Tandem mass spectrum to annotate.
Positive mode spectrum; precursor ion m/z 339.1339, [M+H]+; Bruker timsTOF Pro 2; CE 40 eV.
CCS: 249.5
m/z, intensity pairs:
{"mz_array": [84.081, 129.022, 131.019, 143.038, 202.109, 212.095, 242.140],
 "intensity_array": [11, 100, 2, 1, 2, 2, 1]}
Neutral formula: C14H19ClN6O2. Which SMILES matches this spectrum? COC(=O)c1cn(C2CCCN(Cc3c(Cl)cnn3C)C2)nn1. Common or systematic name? methyl 1-{1-[(4-chloro-1-methyl-1H-pyrazol-5-yl)methyl]piperidin-3-yl}-1H-1,2,3-triazole-4-carboxylate.
